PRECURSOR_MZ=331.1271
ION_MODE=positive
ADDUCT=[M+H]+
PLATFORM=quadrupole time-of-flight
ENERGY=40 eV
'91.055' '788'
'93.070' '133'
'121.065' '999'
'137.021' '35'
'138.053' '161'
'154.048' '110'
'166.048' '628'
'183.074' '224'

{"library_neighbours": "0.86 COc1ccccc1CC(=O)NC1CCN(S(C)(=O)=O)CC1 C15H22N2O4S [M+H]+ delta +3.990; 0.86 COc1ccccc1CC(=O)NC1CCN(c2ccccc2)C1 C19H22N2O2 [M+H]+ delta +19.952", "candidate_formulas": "C8H17F3N8OS (0.0 ppm), C15H17F3N2O3 (+2.1 ppm), C19H20FO2P (+4.0 ppm), C14H19FN2O6 (-8.8 ppm); 64 CHNOPSFCl formulas within 10 ppm", "formula": "C15H17F3N2O3", "fragments": "183.074 C6H10F3N2O+, 166.048 C6H7F3NO+, 138.053 C5H7F3N+, 121.065 C8H9O+, 91.055 C7H7+", "diagnostic_ions": "91.055 = benzyl/tropylium", "smiles": "COc1ccccc1CC(=O)N1CC(C(N)=O)C(C(F)(F)F)C1"}
